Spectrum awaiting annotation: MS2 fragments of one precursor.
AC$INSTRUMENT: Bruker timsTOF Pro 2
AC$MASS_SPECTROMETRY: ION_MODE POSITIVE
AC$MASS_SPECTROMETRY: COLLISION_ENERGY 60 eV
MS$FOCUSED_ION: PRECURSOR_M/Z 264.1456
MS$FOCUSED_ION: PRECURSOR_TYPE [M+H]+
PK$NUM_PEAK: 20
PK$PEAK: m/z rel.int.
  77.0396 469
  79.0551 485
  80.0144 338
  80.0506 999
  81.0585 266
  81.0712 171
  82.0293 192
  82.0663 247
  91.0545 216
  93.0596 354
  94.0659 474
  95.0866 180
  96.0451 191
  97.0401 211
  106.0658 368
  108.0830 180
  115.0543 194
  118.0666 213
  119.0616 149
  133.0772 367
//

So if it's [M+H]+, the molecule itself is 264.1456 - 1.0073 = 263.1383 Da.
Only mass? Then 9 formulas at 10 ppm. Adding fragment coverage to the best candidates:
C12H17N5O2 +0.4 ppm, 91%
C7H18ClN9 +3.6 ppm, 66%
C9H18FN5O3 -4.0 ppm, 72%
C10H22N3O3P -5.9 ppm, 63%
C10H16F3N5 +9.7 ppm, 71%
Formula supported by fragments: C12H17N5O2, +0.4 ppm, RDBE 7.
Observed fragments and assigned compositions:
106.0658 C7H8N+, loss of C5H10N4O2
94.0659 C6H8N+, loss of C6H10N4O2
93.0596 C6H7N+, loss of C6H11N4O2
81.0585 C5H7N+, loss of C7H11N4O2
80.0506 C5H6N+, loss of C7H12N4O2
79.0551 C6H7+, loss of C6H11N5O2
77.0396 C6H5+, loss of C6H13N5O2
The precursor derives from N-({[1,1'-bi(cyclopropane)]-1-yl}methyl)-1-(carbamoylmethyl)-1H-1,2,3-triazole-4-carboxamide (C12H17N5O2), SMILES NC(=O)Cn1cc(C(=O)NCC2(C3CC3)CC2)nn1.
